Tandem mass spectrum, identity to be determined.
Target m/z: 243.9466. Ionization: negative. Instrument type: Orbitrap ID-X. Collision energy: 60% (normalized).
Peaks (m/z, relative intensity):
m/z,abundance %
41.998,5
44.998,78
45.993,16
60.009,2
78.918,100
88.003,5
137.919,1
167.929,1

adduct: [M+HCOO]-
formula: C3H6BrNO4
smiles: O=[N+]([O-])C(Br)(CO)CO
name: bronopol
